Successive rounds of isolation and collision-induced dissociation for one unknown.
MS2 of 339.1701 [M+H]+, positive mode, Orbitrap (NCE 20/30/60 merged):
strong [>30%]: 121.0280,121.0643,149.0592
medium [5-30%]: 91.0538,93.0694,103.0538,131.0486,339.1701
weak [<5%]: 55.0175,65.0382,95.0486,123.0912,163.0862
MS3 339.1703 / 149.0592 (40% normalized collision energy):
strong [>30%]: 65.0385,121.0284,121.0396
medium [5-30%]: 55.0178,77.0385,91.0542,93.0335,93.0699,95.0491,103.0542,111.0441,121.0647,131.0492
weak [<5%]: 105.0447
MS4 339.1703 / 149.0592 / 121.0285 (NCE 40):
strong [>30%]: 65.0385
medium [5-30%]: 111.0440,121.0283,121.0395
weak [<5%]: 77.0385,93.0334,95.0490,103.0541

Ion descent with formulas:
C20H23N2O3+, minus C11H14N2O gives C9H9O2+, minus C2H4 gives C7H5O2+
- Give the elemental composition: C20H22N2O3
- Putative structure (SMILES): CCOc1ccccc1C(=O)Nc1cccc(NC(=O)C2CC2)c1C
